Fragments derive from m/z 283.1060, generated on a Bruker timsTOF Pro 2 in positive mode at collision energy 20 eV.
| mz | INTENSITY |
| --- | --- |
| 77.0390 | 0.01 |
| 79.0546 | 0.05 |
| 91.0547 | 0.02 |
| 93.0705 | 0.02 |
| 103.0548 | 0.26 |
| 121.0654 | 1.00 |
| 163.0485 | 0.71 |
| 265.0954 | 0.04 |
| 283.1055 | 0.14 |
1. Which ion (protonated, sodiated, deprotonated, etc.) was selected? [M+H]+
2. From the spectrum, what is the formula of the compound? C14H13F3N2O
3. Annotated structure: OCC(Nc1ccc(C(F)(F)F)cn1)c1ccccc1
